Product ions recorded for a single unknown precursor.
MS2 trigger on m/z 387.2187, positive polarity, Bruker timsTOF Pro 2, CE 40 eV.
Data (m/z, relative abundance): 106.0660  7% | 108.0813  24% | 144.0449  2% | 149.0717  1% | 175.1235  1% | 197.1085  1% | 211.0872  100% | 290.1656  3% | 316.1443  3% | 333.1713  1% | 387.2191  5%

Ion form [M+H]+; neutral M computed as 387.2187 - 1.0073 = 386.2114.
Formula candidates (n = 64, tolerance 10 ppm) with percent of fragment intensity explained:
C16H28ClFN8 +1.2 ppm, 97%
C24H26N4O +2.0 ppm, 100%
C22H31N2O2P -2.3 ppm, 100%
C23H31ClN2O -2.8 ppm, 100%
C17H23FN10 +6.0 ppm, 98%
Equally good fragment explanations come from C24H26N4O and C22H31N2O2P. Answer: C24H26N4O, with +2.0 ppm error and RDBE 14.
With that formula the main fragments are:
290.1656 C19H20N3+, loss of C5H7NO
211.0872 C13H11N2O+, loss of C11H16N2
108.0813 C7H10N+, loss of C17H17N3O
106.0660 C7H8N+, loss of C17H19N3O
Fragment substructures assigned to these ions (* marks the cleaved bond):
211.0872 *C(=O)c1cn(CCCC#N)c2ccccc12
108.0813 *Cc1ccc(C)nc1
106.0660 *Cc1ccc(C)nc1
Final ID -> Cc1ccc(CN(CC2CC2)C(=O)c2cn(CCCC#N)c3ccccc23)cn1 | C24H26N4O
